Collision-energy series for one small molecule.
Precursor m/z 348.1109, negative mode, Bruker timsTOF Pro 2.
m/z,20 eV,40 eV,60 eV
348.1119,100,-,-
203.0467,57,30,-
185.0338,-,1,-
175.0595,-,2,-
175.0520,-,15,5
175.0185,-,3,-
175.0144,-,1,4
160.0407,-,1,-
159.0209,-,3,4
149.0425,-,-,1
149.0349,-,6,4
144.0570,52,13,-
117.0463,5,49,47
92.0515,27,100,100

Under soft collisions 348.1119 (C18H14N5O3-) leads; under hard collisions 92.0515 (C6H6N-) leads.
adduct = [M-H]-
fragments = 203.0467 C10H7N2O3-, 175.0520 C9H7N2O2-, 144.0570 C8H6N3-, 117.0463 C7H5N2-, 92.0515 C6H6N-
formula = C18H15N5O3
name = N-(2-methyl-3-oxo-3,4-dihydro-2H-1,4-benzoxazin-6-yl)-2-phenyl-2H-1,2,3-triazole-4-carboxamide
smiles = CC1Oc2ccc(NC(=O)c3cnn(-c4ccccc4)n3)cc2NC1=O
